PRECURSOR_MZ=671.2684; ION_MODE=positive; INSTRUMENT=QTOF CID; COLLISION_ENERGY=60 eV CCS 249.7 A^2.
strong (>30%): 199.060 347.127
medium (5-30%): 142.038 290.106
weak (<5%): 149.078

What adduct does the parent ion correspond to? [2M+Na]+. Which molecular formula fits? C18H17FN4O. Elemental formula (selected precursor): C36H34F2N8NaO2+. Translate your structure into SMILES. CN(C(=O)c1nccn2ccnc12)C(c1ccc(F)cc1)C1CC1.
